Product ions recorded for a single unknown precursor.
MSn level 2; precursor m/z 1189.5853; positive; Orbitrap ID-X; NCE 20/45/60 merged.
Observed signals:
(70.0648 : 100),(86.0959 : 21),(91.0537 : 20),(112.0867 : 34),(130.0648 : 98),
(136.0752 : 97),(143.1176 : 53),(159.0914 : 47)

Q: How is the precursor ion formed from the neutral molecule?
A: [M+Na]+
Q: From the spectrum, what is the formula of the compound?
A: C56H78N16O12
Q: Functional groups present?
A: amide; lactam; phenol; alcohol; guanidine; benzene ring; indole
Q: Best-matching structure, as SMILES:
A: CCNC(=O)C1CCCN1C(=O)C(CCCN=C(N)N)NC(=O)C(CC(C)C)NC(=O)C(C)NC(=O)C(Cc1ccc(O)cc1)NC(=O)C(CO)NC(=O)C(Cc1c[nH]c2ccccc12)NC(=O)C(Cc1cnc[nH]1)NC(=O)C1CCC(=O)N1
Q: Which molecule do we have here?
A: Alarelin
